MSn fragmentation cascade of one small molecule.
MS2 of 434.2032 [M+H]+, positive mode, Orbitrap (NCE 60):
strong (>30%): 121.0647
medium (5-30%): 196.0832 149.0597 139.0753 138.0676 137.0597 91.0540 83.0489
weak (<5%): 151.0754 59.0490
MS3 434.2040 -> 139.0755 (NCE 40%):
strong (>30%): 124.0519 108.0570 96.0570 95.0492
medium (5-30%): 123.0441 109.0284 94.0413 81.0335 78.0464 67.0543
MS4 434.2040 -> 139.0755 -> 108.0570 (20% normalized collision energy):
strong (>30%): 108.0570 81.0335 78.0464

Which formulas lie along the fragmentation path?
C20H28N5O6+ -(C12H17N5O4)-> C8H11O2+ -(CH3O)-> C7H8O+
1. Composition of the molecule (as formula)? C20H27N5O6
2. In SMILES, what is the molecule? COCCn1c(NC(CO)c2ccc(OC)c(OC)c2)nc2c1c(=O)n(C)c(=O)n2C
3. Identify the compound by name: Sdz mks 492
